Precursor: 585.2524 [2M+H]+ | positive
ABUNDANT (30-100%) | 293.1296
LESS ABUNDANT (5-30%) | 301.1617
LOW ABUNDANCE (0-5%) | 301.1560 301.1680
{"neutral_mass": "292.1223", "formula": "C15H17FN2O3", "instrument": "Bruker timsTOF Pro 2", "collision_energy": "20 eV", "ccs": "242.9"}
